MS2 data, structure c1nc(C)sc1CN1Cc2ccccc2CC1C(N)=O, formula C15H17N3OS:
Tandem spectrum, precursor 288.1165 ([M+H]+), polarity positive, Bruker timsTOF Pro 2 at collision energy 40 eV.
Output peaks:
70.995	13
112.022	100	C5H6NS+
130.066	7	C9H8N+
132.082	16	C9H10N+
CCS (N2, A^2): 164.5
